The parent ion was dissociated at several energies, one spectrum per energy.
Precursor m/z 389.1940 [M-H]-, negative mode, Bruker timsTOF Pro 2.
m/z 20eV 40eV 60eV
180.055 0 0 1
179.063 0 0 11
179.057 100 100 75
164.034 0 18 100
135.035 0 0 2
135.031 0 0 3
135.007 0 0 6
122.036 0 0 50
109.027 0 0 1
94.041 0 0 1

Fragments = 179.057 C7H7N4O2-
Formula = C18H26N6O4
Smiles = C(=O)(C(C)NC(=O)CCCn1cnc2c1c(=O)n(C)c(=O)n2C)N1CCCC1
